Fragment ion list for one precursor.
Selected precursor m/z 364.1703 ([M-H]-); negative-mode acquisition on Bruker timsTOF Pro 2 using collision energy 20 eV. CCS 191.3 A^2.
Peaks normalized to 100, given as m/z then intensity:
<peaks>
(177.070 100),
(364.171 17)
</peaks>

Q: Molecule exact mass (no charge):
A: 365.1773
Q: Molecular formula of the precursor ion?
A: C18H26N3O3S-
Q: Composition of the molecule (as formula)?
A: C18H27N3O3S
Q: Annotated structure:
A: NS(=O)(=O)CC1CCN(C(=O)NCC2CCCc3ccccc32)CC1
